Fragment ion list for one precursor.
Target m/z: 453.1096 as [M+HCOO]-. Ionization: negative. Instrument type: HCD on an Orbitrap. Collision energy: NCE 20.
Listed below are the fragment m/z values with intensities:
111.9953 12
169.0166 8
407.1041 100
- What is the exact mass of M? 408.1120
- What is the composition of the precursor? C20H23Cl2N4O4-
- Formula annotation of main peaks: 407.1041 C19H21Cl2N4O2-; 169.0166 C7H6ClN2O-; 111.9953 C5H3ClN-
- Peak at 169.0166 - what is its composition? C7H6ClN2O-
- Which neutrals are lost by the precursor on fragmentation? CH2O2 (formic acid from the adduct) to 407.1041
- State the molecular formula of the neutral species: C19H22Cl2N4O2
- Rings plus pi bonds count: 10
- What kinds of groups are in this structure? amide; pyridine; aryl chloride
- Candidate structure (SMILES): CC(C)CC(CN(C)C(=O)c1ccncc1Cl)NC(=O)c1ccncc1Cl
